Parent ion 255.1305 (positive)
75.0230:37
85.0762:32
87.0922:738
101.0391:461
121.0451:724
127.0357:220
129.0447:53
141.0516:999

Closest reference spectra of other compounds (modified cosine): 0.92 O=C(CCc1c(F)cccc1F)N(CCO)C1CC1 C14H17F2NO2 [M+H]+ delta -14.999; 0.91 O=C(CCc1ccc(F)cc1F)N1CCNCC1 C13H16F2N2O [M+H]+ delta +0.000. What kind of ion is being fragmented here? [M+H]+. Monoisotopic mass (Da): 254.1231. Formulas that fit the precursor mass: C13H16F2N2O (+0.6 ppm), C8H22N4OS2 (-1.1 ppm), C8H14N8O2 (-2.9 ppm), C16H15FN2 (+5.1 ppm), C6H13F3N8 (+6.7 ppm); 14 CHNOPSFCl formulas within 10 ppm. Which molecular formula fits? C13H16F2N2O. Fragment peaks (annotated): 141.0516 C8H7F2+, 127.0357 C7H5F2+, 121.0451 C8H6F+, 101.0391 C8H5+, 87.0922 C4H11N2+. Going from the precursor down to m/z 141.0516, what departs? C5H10N2O. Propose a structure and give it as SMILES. O=C(CCc1cc(F)ccc1F)N1CCNCC1. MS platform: Bruker timsTOF Pro 2. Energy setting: 40 eV. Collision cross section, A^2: 153.1.
